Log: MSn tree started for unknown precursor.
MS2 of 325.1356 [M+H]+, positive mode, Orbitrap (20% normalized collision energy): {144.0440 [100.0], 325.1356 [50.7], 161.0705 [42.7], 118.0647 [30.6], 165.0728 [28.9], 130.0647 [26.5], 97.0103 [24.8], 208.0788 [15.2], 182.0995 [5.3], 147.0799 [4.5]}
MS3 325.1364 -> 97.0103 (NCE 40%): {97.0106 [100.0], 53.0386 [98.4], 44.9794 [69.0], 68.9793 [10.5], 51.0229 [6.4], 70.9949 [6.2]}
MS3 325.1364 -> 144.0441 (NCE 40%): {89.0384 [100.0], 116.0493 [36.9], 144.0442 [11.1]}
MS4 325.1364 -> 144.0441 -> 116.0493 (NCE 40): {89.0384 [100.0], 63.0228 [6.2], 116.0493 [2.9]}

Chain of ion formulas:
C19H21N2OS+ -(C14H16N2O)-> C5H5S+
C19H21N2OS+ -(C10H15NS)-> C9H6NO+ -(CO)-> C8H6N+
- Which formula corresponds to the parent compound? C19H20N2OS
- SMILES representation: O=C(NCC1(c2ccsc2)CCCC1)c1cc2ccccc2[nH]1
